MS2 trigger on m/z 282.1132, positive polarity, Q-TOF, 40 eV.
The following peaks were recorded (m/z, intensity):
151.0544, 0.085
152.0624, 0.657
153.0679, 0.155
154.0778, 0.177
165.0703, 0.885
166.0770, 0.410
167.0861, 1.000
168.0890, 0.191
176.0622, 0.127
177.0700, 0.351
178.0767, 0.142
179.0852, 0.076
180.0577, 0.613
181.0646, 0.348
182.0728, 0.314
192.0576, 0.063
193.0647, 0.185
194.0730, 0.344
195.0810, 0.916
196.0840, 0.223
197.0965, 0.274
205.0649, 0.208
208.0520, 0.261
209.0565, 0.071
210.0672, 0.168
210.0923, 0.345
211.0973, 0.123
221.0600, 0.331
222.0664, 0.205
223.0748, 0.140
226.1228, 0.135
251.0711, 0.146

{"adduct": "[M+H]+", "formula": "C17H15NO3", "smiles": "CNC(=O)c1cc2cccc(-c3ccccc3OC)c2o1"}
